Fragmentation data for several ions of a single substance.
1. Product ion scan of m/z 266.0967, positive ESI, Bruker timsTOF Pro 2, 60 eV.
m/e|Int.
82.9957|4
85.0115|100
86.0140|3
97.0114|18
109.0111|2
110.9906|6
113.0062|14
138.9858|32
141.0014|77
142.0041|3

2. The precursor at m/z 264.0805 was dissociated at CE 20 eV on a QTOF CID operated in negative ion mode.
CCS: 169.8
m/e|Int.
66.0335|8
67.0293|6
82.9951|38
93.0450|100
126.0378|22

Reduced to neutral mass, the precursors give 265.0894 from 266.0967 as [M+H]+, 265.0878 from 264.0805 as [M-H]-.
What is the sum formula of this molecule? C12H15N3O2S. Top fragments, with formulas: from the [M-H]- precursor, 126.0378 C6H8NS-; 93.0450 C5H5N2-; 82.9951 C4H3S-; 67.0293 C3H3N2-; 66.0335 C4H4N-. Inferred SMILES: CN(CCn1cccn1)Cc1ccsc1C(=O)O.
